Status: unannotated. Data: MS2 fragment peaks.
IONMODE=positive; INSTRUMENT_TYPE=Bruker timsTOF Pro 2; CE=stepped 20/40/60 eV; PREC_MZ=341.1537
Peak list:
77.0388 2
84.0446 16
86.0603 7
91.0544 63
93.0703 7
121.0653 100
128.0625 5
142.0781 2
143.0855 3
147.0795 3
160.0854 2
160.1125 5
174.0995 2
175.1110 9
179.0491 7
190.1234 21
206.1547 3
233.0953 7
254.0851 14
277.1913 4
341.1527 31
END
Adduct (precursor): [M+H]+. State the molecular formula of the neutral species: C16H24N2O4S. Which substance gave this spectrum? 4-({2-[(2-methoxyphenyl)methyl]pyrrolidin-1-yl}sulfonyl)morpholine. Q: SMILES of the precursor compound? COc1ccccc1CC1CCCN1S(=O)(=O)N1CCOCC1.
